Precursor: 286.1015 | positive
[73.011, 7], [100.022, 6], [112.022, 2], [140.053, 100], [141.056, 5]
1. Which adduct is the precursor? [M+H]+
2. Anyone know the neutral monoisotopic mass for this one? 285.0936
3. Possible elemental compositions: C15H15N3OS (+2.2 ppm), C9H18Cl2FN5 (+6.6 ppm), C9H20ClN3O3S (+9.9 ppm); 30 CHNOPSFCl formulas within 10 ppm
4. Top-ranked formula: C15H15N3OS
5. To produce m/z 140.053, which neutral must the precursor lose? C8H6N2O
6. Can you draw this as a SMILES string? Cc1cnc(C(C)(C)NC(=O)c2cccc(C#N)c2)s1
7. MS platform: Bruker timsTOF Pro 2
8. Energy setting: 40 eV
9. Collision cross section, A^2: 171.8
